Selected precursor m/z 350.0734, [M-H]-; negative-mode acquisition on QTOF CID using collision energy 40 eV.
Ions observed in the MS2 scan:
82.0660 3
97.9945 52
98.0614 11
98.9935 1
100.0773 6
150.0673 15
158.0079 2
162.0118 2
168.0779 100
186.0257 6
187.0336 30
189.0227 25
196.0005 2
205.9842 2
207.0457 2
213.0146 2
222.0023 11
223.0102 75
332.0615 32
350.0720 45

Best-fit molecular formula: C16H18ClN3O2S. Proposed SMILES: O=C(Nc1ncc(Cc2ccccc2Cl)s1)N1CCCC(O)C1.
